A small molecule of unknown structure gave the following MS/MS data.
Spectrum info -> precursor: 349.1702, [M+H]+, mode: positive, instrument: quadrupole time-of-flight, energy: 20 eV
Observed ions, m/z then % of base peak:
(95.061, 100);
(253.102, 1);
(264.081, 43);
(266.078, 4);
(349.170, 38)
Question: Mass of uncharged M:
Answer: 348.1620
Question: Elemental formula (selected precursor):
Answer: C17H25N4O2S+
Question: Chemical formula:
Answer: C17H24N4O2S
Question: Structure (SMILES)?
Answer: c1(CNc2cc(S(=O)(=O)N3CCCCC3)ccc2C)nccn1C
